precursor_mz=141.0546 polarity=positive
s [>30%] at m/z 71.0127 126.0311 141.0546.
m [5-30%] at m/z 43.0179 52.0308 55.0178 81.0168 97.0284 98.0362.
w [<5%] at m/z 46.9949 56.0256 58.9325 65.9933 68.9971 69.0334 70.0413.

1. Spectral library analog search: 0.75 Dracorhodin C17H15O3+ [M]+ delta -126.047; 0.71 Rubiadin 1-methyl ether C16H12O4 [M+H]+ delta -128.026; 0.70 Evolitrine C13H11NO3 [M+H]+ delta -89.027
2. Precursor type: [M+H]+
3. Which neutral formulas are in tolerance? C7H8O3 (-0.1 ppm), C5H10F2S (+1.4 ppm)
4. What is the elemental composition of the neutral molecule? C7H8O3
5. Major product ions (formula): 126.0311 C6H6O3+, 98.0362 C5H6O2+, 97.0284 C5H5O2+, 52.0308 C4H4+
6. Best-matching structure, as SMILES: CCc1occc(=O)c1O
7. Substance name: Ethyl maltol
8. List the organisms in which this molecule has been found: Mangifera indica
9. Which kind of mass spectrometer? Orbitrap ID-X, MSn scans merged into one pseudo-MS2
10. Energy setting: stepped or merged NCE 20/40/45/60
